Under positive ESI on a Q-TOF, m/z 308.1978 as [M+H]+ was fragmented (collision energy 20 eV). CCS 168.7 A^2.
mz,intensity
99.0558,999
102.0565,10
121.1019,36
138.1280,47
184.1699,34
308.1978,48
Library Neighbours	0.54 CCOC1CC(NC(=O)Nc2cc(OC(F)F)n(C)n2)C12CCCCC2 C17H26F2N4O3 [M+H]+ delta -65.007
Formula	C16H25N3O3
Fragments	184.1699 C11H22NO+; 138.1280 C9H16N+; 121.1019 C9H13+; 99.0558 C4H7N2O+
Groups	urea
Smiles	n1occc1CNC(=O)NC1CC(OCC)C12CCCCC2
